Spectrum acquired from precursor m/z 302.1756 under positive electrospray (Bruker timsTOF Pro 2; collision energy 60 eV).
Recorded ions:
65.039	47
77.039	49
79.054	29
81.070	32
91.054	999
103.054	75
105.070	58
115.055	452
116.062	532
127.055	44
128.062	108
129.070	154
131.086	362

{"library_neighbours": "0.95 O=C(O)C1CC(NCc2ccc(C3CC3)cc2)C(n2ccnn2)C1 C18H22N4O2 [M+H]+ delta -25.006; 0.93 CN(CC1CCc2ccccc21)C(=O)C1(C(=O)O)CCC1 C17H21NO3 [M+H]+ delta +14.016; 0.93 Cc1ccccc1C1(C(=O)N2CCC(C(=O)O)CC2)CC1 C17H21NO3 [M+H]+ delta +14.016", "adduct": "[M+H]+", "candidate_formulas": "C18H23NO3 (+1.8 ppm), C16H25F2NS (+2.5 ppm), C11H20FN7O2 (+6.9 ppm); 17 CHNOPSFCl formulas within 10 ppm", "formula": "C18H23NO3", "fragments": "131.086 C10H11+; 129.070 C10H9+; 128.062 C10H8+; 116.062 C9H8+; 115.055 C9H7+; 105.070 C8H9+; 103.054 C8H7+; 91.054 C7H7+", "smiles": "O=C(O)C1CCCC(C(=O)NCc2ccc(C3CC3)cc2)C1", "name": "3-{[(4-cyclopropylphenyl)methyl]carbamoyl}cyclohexane-1-carboxylic acid"}
